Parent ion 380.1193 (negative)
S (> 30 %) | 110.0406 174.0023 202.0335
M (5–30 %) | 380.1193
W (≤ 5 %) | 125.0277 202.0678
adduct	[M-H]-
candidate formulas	C16H20FN5O3S (-1.3 ppm), C13H18F3N5O5 (+1.5 ppm), C11H24FNO12 (-4.4 ppm); 58 CHNOPSFCl formulas within 5 ppm
formula	C16H20FN5O3S
smiles	CCS(=O)(=O)c1cc(F)ccc1NC(=O)NC1CCCn2nc(C)nc21
instrument	Orbitrap ID-X
collision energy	merged NCE 15/20/60
